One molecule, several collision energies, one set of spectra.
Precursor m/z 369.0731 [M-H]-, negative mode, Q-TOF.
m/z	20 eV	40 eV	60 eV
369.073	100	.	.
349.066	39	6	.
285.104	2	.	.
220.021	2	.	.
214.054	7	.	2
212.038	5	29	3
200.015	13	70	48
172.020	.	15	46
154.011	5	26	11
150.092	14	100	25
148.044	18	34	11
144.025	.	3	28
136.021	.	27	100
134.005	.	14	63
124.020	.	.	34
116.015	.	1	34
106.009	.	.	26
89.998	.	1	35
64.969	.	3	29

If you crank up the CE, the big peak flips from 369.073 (C16H15F2N2O4S-) to 136.021 (C7H3FNO-).
Q: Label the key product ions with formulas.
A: 349.066 C16H14FN2O4S-; 212.038 C9H10NO3S-; 200.015 C11H3FNO2-; 172.020 C10H3FNO-; 154.011 C7H2F2NO-; 148.044 C5H10NO2S-; 136.021 C7H3FNO-; 134.005 C7HFNO-
Q: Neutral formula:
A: C16H16F2N2O4S
Q: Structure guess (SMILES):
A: O=C(Nc1ccc(F)cc1F)c1ccc(S(=O)(=O)N2CCCCC2)o1
